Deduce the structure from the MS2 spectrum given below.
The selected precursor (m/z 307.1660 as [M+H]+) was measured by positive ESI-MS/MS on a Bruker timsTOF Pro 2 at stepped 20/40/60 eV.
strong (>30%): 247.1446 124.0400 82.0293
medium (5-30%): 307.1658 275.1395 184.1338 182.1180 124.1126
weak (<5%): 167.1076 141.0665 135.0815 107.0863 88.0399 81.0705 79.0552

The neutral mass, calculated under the [M+H]+ assumption, is 307.1660 - 1.0073 = 306.1587 Da.
24 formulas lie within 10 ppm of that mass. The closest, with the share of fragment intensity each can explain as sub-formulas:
C9H22N8O2S +0.3 ppm, 100%
C16H22N2O4 +2.5 ppm, 100%
C10H23N6O3P +5.9 ppm, 100%
C9H19FN8O3 +7.5 ppm, 100%
C11H20F2N6O2 -9.3 ppm, 98%
Tie-break: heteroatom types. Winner C16H22N2O4 (+2.5 ppm, RDBE 7); runner-up C9H22N8O2S needs more element kinds.
My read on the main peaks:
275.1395 C15H19N2O3+, loss of methanol (CH4O)
247.1446 C14H19N2O2+, loss of C2H4O2
184.1338 C10H18NO2+, loss of C6H5NO2
182.1180 C10H16NO2+, loss of C6H7NO2
124.1126 C8H14N+, loss of C8H9NO4
124.0400 C6H6NO2+, loss of C10H17NO2
82.0293 C4H4NO+, loss of C12H19NO3
Hence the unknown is COC(=O)C1CC2CCCCC2N1C(=O)c1c(C)noc1C, corresponding to C16H22N2O4.
